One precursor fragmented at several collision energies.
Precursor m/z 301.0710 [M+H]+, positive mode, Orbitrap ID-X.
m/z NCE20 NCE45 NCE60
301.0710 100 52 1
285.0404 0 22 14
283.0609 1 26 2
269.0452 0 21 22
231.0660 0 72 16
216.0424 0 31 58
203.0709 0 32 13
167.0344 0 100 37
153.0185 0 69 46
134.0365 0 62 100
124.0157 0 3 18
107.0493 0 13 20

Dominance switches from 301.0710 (C16H13O6+) to 134.0365 (C8H6O2+) across the collision energy range.
Q: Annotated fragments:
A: 285.0404 C15H9O6+; 283.0609 C16H11O5+; 269.0452 C15H9O5+; 153.0185 C7H5O4+; 134.0365 C8H6O2+
Q: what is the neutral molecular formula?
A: C16H12O6
Q: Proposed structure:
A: COc1cc(O)cc2occ(-c3ccc(O)cc3O)c(=O)c12
Q: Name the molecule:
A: Barpisoflavone A
Q: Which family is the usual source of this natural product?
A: Fabaceae
